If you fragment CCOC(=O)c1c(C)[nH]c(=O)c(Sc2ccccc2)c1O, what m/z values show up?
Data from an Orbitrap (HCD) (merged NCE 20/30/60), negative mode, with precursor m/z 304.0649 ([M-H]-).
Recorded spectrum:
304.0628 (100), 276.0317 (9), 260.0731 (36), 258.0211 (45), 232.0420 (47), 214.0317 (15), 188.0524 (15), 187.0447 (5), 183.0346 (6), 172.0212 (4), 149.0054 (18), 136.9929 (15), 111.0139 (12), 110.0060 (11), 109.0108 (12), 108.9982 (4), 93.9874 (11), 82.0290 (6), 65.9978 (10), 41.9979 (5)
